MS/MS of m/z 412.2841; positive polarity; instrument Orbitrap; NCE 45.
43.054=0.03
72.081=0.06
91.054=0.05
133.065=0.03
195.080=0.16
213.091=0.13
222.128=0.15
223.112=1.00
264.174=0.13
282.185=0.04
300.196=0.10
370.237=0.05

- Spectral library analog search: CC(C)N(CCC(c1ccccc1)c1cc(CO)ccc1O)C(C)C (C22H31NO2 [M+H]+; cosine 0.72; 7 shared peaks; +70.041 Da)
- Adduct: [M+H]+
- Formulas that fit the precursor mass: C24H39F2NS (-0.7 ppm), C26H37NO3 (-1.3 ppm), C21H40F3NOS (-3.5 ppm), C20H43Cl2N3O (-3.6 ppm); 19 CHNOPSFCl formulas within 5 ppm
- Anyone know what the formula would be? C26H37NO3
- What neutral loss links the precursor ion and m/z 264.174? C7H16O3
- Structural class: Diphenylmethanes
- Contained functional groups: ester; alcohol; tertiary amine; benzene ring
- Structure, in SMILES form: CC(C)C(=O)Oc1ccc(CO)cc1C(CCN(C(C)C)C(C)C)c1ccccc1
- Common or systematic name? Fesoterodine
